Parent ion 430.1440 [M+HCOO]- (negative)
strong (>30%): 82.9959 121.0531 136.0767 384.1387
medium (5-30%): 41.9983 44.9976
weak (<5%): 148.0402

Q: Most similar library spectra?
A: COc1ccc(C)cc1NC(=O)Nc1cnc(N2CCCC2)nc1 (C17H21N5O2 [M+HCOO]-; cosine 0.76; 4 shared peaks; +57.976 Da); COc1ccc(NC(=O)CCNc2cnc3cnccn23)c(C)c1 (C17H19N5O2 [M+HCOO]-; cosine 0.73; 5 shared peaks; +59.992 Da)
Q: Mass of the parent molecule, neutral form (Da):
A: 385.1460
Q: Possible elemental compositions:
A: C20H23N3O3S (-0.6 ppm), C18H25FNO5P (+0.9 ppm), C12H25ClFN7O2S (-1.3 ppm), C11H23F4N3O7 (-3.7 ppm); 52 CHNOPSFCl formulas within 5 ppm
Q: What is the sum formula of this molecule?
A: C20H23N3O3S
Q: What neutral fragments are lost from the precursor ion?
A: CH2O2 (formic acid from the adduct) to 384.1387
Q: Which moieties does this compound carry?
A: amide, methoxy, urea, benzene ring, piperidine, pyrrolidine, thiophene
Q: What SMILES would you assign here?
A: s1cccc1C(=O)NC1CC2CC1N(C(=O)Nc1cc(C)ccc1OC)C2
Q: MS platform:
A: Orbitrap ID-X, MSn scans merged into one pseudo-MS2
Q: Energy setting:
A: merged NCE 15/20/40/60
